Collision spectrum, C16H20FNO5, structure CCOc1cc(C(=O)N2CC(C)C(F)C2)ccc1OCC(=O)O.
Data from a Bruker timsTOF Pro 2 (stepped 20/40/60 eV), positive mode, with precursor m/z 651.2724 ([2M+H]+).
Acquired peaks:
<mz>326.140 306.133 223.061 130.067</mz>
<intensity>100 2 13 9</intensity>
<annotation>"C16H21FNO5+" "C16H20NO5+" "C11H11O5+" "C6H9FNO+"</annotation>
